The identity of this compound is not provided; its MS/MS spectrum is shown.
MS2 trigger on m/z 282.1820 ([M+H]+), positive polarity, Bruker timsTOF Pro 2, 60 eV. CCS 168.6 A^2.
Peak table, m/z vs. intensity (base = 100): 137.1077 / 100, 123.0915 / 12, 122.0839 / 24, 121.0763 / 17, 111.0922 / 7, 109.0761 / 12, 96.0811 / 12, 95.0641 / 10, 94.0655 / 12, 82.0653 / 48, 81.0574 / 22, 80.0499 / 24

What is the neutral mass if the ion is [M+H]+? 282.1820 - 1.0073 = 281.1747 Da.
10 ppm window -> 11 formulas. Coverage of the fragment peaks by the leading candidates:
C14H23N3O3 +2.8 ppm, 97%
C12H20FN7 -6.0 ppm, 97%
C8H24N7O2P +6.5 ppm, 38%
No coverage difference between C14H23N3O3 and C12H20FN7 was observed; formula = C14H23N3O3 (+2.8 ppm, RDBE 5).
Fragment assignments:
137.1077 C8H13N2+, loss of C6H11NO3
122.0839 C7H10N2+, loss of C7H14NO3
82.0653 C5H8N+, loss of C9H16N2O3
81.0574 C5H7N+, loss of C9H17N2O3
80.0499 C5H6N+, loss of C9H18N2O3
We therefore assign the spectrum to Cc1nn(C)c(C)c1C(C)C(=O)NCC(C)CC(=O)O, a compound of formula C14H23N3O3.
The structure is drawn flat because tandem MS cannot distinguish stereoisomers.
